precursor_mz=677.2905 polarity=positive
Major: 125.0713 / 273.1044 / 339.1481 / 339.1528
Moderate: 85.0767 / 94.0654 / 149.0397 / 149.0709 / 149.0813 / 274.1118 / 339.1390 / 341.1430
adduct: [2M+H]+
formula: C15H22N4O3S
smiles: O=S(=O)(c1cnn2c1OCCC2)N1CCN(C23CC(C2)C3)CC1
instrument: Bruker timsTOF Pro 2
collision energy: 60 eV
ccs: 256.4
